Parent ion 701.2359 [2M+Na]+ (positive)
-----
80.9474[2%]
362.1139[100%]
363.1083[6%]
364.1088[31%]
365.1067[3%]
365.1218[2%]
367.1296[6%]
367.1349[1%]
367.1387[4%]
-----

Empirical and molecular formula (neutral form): C17H22ClNO4
MS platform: Bruker timsTOF Pro 2
CE: 40 eV
Collision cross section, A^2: 262.3
